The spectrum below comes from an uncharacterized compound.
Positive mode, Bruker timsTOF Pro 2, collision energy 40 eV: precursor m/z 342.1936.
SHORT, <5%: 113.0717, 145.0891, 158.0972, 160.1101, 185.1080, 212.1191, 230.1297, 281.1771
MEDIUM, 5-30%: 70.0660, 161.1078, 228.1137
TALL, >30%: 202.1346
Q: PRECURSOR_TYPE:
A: [M+H]+
Q: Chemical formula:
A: C18H23N5O2
Q: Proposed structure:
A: Cc1cc(C)cc(-n2nc(NC(=O)C3CCCN3C(N)=O)cc2C)c1
